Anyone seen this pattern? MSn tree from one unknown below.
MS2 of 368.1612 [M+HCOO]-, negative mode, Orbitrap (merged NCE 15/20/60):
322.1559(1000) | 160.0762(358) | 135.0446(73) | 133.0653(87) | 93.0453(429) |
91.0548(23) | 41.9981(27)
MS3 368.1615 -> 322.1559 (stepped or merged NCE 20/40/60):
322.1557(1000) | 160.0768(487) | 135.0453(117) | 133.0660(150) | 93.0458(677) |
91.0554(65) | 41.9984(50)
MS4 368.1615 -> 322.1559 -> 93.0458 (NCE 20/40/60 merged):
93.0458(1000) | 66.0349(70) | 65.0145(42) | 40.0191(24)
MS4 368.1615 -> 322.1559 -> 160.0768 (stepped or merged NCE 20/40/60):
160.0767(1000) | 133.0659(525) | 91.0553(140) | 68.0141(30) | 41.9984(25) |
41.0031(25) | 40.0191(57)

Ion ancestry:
C20H22N3O4- -(CH2O2)-> C19H20N3O2- -(C14H15NO2)-> C5H5N2-
C20H22N3O4- -(CH2O2)-> C19H20N3O2- -(C9H10N2O)-> C10H10NO-
FORMULA	C19H21N3O2
SMILES	c1cc(NC(=O)C2CCCN(C(=O)c3ccc(C)cc3)C2)ccn1
